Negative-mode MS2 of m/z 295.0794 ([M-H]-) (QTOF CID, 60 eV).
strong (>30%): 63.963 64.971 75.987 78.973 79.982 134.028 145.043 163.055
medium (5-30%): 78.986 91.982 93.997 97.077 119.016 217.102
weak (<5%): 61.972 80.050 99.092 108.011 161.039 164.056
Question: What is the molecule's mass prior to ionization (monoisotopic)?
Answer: 296.0864
Question: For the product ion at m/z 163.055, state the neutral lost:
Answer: C5H8O2S
Question: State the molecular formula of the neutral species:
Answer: C10H20N2O4S2
Question: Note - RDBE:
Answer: 2
Question: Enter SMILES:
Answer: CC1(S(=O)(=O)NC2CCCN(S(C)(=O)=O)C2)CC1
